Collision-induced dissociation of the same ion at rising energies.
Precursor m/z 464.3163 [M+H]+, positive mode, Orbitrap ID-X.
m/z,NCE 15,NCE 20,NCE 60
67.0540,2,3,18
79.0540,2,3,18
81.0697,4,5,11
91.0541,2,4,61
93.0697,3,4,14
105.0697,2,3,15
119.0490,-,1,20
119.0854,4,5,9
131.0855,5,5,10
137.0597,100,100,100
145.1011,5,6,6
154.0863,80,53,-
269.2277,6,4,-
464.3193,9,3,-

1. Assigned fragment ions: 154.0863 C8H12NO2+; 137.0597 C8H9O2+; 131.0855 C10H11+; 119.0490 C8H7O+; 105.0697 C8H9+; 93.0697 C7H9+; 91.0541 C7H7+; 81.0697 C6H9+
2. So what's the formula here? C30H41NO3
3. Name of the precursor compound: dopamine-C22:6
4. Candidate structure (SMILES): CCC=CCC=CCC=CCC=CCC=CCC=CCCC(=O)NCCc1ccc(O)c(O)c1
